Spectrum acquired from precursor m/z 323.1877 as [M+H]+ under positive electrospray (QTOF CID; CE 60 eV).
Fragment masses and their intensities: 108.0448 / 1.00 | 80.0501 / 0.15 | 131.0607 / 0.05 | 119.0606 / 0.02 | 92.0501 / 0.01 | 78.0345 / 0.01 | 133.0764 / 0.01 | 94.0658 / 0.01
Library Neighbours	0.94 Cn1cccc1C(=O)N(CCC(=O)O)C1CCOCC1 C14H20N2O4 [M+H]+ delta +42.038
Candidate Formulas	C18H27ClN2O (-2.4 ppm), C11H24ClFN8 (+2.4 ppm), C19H22N4O (+3.3 ppm), C13H24F2N4O3 (-3.8 ppm), C12H19FN10 (+8.1 ppm); 23 CHNOPSFCl formulas within 10 ppm
Formula	C19H22N4O
Smiles	Cn1cccc1C(=O)N1CCCC(Cn2cnc3ccccc32)C1
